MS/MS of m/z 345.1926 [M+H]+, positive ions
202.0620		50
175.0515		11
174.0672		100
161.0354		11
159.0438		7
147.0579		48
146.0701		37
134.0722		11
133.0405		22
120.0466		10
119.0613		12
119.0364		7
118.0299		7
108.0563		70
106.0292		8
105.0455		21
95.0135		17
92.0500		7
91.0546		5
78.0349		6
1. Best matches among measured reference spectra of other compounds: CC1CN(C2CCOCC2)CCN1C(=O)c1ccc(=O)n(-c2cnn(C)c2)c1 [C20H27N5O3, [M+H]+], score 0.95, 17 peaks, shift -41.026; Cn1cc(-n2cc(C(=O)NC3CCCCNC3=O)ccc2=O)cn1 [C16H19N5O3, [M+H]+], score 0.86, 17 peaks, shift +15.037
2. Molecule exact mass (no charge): 344.1848
3. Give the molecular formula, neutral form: C18H24N4O3
4. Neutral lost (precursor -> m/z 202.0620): C8H17NO
5. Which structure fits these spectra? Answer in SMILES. Cn1cc(-n2cc(C(=O)NCCC3CCCCC3O)ccc2=O)cn1
6. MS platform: Bruker timsTOF Pro 2
7. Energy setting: 60 eV
8. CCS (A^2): 191.3
